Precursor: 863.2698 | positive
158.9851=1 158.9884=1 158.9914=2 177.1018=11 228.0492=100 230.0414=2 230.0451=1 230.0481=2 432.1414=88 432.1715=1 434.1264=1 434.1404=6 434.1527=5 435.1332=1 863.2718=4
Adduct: [2M+H]+
Formula: C21H22FN3O4S
Smiles: O=C(Nc1cccc(N2CCCC2=O)c1)C1CCCN1S(=O)(=O)c1ccc(F)cc1
Name: 1-(4-fluorobenzenesulfonyl)-N-[3-(2-oxopyrrolidin-1-yl)phenyl]pyrrolidine-2-carboxamide
Instrument: Bruker timsTOF Pro 2
Collision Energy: stepped 20/40/60 eV
Ccs: 277.4
